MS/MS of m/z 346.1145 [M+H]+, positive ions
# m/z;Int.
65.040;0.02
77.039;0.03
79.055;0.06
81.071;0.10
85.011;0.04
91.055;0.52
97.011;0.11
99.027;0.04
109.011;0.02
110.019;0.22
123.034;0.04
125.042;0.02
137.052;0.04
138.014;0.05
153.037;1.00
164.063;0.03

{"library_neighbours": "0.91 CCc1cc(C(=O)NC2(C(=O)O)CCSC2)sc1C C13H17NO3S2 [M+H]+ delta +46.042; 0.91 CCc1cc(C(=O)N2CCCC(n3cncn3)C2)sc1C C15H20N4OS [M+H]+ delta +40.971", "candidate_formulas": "C15H21ClFN3OS (-1.6 ppm), C16H16FN5OS (+3.7 ppm), C14H20ClN3O5 (-5.6 ppm), C13H14F3N5O3 (+6.8 ppm); 71 CHNOPSFCl formulas within 10 ppm", "formula": "C16H16FN5OS", "smiles": "CCc1cc(C(=O)Nc2cc(-n3nnnc3C)ccc2F)sc1C", "instrument": "Bruker timsTOF Pro 2", "collision_energy": "60 eV"}
